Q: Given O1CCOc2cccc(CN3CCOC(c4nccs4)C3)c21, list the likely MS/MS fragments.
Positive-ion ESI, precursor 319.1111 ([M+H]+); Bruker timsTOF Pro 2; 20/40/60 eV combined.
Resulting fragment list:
m/z  height (%)
77.039  13
91.055  5
93.070  4
103.054  5
105.034  8
121.065  3
149.060  100
319.112  22
